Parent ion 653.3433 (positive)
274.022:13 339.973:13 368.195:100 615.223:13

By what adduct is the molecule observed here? [2M+H]+
Which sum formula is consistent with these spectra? C16H26N2O3S
Which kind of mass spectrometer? Bruker timsTOF Pro 2
CE: 40 eV
CCS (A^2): 249.1
